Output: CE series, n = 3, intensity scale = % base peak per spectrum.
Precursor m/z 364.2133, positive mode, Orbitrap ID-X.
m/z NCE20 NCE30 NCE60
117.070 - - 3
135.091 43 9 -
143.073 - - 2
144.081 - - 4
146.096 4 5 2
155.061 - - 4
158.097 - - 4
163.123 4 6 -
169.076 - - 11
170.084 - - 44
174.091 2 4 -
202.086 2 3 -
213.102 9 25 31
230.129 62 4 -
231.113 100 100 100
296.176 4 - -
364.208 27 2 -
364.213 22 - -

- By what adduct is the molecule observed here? [M+H]+
- Can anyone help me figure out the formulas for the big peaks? 230.129 C13H16N3O+; 213.102 C13H13N2O+; 170.084 C11H10N2+; 169.076 C11H9N2+; 135.091 C8H11N2+
- Formula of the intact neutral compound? C21H25N5O
- Identify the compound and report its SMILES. Cc1cc(C)cc(-n2nc(C(=O)N3CCCCC3c3cn[nH]c3)cc2C)c1
- Record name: 1-[1-(3,5-dimethylphenyl)-5-methyl-1H-pyrazole-3-carbonyl]-2-(1H-pyrazol-4-yl)piperidine
